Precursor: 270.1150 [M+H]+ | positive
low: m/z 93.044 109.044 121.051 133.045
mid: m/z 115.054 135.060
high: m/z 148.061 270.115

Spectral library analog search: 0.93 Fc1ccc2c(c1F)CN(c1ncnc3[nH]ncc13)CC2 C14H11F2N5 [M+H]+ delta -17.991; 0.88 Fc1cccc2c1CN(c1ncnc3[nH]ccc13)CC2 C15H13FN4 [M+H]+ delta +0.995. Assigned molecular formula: C14H12FN5. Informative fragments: 109.044 = fluorobenzyl. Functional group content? benzene ring; pyrazole; pyrimidine; aryl fluoride. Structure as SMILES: Fc1cccc2c1CN(c1ncnc3[nH]ncc13)CC2. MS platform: Orbitrap ID-X. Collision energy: stepped or merged NCE 20/60.
